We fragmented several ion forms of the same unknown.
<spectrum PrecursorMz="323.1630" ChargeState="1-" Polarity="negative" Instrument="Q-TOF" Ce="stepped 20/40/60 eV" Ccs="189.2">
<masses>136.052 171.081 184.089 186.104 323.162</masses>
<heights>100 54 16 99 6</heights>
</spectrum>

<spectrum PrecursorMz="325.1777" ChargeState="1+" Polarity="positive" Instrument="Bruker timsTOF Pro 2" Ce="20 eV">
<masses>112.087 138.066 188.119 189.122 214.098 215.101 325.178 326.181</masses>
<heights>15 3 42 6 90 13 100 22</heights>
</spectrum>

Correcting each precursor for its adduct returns 324.1703 from 323.1630 as [M-H]-, 324.1704 from 325.1777 as [M+H]+.
Question: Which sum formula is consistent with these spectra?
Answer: C17H20N6O
Question: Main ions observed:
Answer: from the [M-H]- precursor, 186.104 C11H12N3-; 184.089 C11H10N3-; 136.052 C6H6N3O-
Question: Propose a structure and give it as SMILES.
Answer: Cc1ccccc1-c1cc(NC(=O)Nc2c(C)n[nH]c2C)n(C)n1
Question: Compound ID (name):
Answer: 3-(3,5-dimethyl-1H-pyrazol-4-yl)-1-[1-methyl-3-(2-methylphenyl)-1H-pyrazol-5-yl]urea
